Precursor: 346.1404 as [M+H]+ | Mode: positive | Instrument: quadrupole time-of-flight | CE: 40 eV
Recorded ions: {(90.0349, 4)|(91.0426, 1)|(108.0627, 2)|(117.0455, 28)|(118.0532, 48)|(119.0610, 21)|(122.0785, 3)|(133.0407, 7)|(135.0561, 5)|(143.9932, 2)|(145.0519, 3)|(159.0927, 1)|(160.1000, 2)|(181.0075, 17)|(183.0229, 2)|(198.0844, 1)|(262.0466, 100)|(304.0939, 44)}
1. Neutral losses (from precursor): C3H6 (propene) to 304.0939
2. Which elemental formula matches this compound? C15H21F2N3O2S
3. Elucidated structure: CC(C)N(CC(F)F)S(=O)(=O)c1ccc2c(cnn2C(C)C)c1
